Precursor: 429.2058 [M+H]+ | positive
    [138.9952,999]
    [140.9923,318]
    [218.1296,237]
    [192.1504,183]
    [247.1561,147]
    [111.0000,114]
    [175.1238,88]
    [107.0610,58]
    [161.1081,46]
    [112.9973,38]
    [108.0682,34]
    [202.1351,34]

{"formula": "C23H29ClN4O2", "fragments": "247.1561 C13H19N4O+, 218.1296 C12H16N3O+, 192.1504 C11H18N3+, 138.9952 C7H4ClO+, 111.0000 C6H4Cl+", "smiles": "CC(C)C(NC(=O)c1ccccc1Cl)C(=O)NCC1CCN(c2ccncc2)CC1", "name": "2-[(2-chlorophenyl)formamido]-3-methyl-N-{[1-(pyridin-4-yl)piperidin-4-yl]methyl}butanamide", "instrument": "Bruker timsTOF Pro 2", "collision_energy": "60 eV", "ccs": "196.3"}
